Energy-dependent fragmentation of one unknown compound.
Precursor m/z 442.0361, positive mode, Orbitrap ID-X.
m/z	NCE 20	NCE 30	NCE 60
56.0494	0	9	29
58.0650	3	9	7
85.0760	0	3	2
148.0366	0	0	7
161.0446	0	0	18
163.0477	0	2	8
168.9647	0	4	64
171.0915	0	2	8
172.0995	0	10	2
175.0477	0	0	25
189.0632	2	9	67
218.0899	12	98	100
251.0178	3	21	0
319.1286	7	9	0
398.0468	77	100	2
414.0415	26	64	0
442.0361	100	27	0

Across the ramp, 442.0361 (C18H16BrF3N3O2+) is the base peak at the low end and 218.0899 (C9H11F3N3+) at the high end.
How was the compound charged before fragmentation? [M+H]+
Molecular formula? C18H15BrF3N3O2
Assigned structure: O=C(Cc1ccccc1Br)N1CCN(c2ccnc(C(F)(F)F)c2)C(=O)C1
